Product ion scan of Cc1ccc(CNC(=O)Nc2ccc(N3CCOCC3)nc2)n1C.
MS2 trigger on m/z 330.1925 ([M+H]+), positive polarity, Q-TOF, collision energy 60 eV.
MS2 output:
92.0501;5 [C6H6N+] 93.0452;9 [C5H5N2+] 93.0576;8 [C6H7N+] 107.0731;9 [C7H9N+] 108.0813;100 [C7H10N+] 119.0244;34 [C6H3N2O+] 119.0609;6 [C7H7N2+] 134.0719;12 [C7H8N3+] 135.0557;10 [C7H7N2O+] 136.0526;6 [C6H6N3O+] 136.0874;16 [C7H10N3+] 160.0512;13 [C8H6N3O+] 162.0666;91 [C8H8N3O+] 180.1134;8 [C9H14N3O+] 188.0827;5 [C10H10N3O+] 206.0929;17 [C10H12N3O2+]
Ion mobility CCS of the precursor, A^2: 183.7
